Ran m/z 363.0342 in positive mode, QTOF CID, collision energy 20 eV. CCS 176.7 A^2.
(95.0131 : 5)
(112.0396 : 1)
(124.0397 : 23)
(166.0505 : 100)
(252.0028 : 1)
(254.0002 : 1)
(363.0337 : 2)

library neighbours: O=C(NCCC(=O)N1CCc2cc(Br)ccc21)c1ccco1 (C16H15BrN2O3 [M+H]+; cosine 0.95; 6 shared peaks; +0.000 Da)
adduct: [M+H]+
neutral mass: 362.0266
formula: C16H15BrN2O3
fragments: 166.0505 C8H8NO3+; 124.0397 C6H6NO2+; 95.0131 C5H3O2+
smiles: c12cc(Br)ccc1CCN2C(=O)CCNC(=O)c1ccco1
